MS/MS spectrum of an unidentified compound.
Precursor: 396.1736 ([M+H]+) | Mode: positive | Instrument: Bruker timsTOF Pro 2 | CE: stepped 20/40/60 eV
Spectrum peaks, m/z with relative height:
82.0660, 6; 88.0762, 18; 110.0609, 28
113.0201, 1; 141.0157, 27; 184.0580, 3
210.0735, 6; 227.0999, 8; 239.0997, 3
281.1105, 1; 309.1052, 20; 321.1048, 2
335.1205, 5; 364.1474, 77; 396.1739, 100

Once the [M+H]+ adduct is accounted for, M = 396.1736 - 1.0073 = 395.1663 Da.
Within 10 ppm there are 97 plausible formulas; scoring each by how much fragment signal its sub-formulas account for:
C12H23F2N9O2S -0.1 ppm, 100%
C14H29N5O4S2 +0.6 ppm, 100%
C14H21N9O5 -0.6 ppm, 100%
C19H23F2N3O4 +1.7 ppm, 100%
C13H25N5O9 +2.8 ppm, 100%
The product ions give C19H23F2N3O4 and C14H21N9O5 the same support; formula: C19H23F2N3O4 (+1.7 ppm, RDBE 9).
Assigned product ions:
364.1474 C18H20F2N3O3+, loss of methanol (CH4O)
335.1205 C17H17F2N2O3+, loss of C2H7NO
309.1052 C15H15F2N2O3+, loss of C4H9NO
227.0999 C11H13F2N2O+, loss of C8H11NO3
210.0735 C11H10F2NO+, loss of C8H14N2O3
141.0157 C7H3F2O+, loss of C12H21N3O3
88.0762 C4H10NO+, loss of C15H14F2N2O3
82.0660 C5H8N+, loss of C14H16F2N2O4
Fragmentation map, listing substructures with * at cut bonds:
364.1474 *CCN1CC(C(=O)N2CCN(C(=O)c3c(F)cccc3F)CC2)CC1=O
309.1052 *C(=O)CC(*)C(=O)N1CCN(C(=O)c2c(F)cccc2F)CC1
227.0999 *N1CCN(C(=O)c2c(F)cccc2F)CC1
210.0735 *CCN(CC*)C(=O)c1c(F)cccc1F
Identified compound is 4-[4-(2,6-difluorobenzoyl)piperazine-1-carbonyl]-1-(2-methoxyethyl)pyrrolidin-2-one; C19H23F2N3O4; c1ccc(F)c(C(=O)N2CCN(C(=O)C3CC(=O)N(CCOC)C3)CC2)c1F
